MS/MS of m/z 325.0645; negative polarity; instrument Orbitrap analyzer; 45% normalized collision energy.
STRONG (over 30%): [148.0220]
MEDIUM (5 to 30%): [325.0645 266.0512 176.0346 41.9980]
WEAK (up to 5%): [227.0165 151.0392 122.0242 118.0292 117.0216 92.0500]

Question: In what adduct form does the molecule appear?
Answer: [M-H]-
Question: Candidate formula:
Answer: C17H14N2O3S
Question: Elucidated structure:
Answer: COC(=O)c1ccc(NC(=O)c2ccc3nc(C)sc3c2)cc1
